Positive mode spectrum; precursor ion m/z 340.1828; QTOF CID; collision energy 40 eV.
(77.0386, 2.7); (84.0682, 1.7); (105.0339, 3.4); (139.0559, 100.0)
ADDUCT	[M+H]+
FORMULA	C20H22FN3O
PRECURSOR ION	C20H23FN3O+
SMILES	COc1ccc(CN2CCN(Cc3ccccc3C#N)CC2)cc1F
